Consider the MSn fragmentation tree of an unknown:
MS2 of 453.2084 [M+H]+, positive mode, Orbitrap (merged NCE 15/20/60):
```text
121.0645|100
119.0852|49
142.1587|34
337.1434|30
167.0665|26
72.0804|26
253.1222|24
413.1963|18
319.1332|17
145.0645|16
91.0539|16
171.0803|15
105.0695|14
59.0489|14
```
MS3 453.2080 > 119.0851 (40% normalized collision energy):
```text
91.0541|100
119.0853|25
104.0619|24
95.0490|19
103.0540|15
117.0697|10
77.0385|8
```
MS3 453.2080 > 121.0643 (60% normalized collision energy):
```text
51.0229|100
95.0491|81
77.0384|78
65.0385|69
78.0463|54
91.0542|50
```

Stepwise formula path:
C24H31F2O6+ -(C15H20F2O6)-> C9H11+
C24H31F2O6+ -(C16H22F2O5)-> C8H9O+
1. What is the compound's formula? C24H30F2O6
2. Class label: Lipids and lipid-like molecules > Steroids and steroid derivatives > Hydroxysteroids
3. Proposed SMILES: CC1(C)OC2CC3C4CC(F)C5=CC(=O)C=CC5(C)C4(F)C(O)CC3(C)C2(C(=O)CO)O1
4. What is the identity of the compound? Fluocinolone acetonide
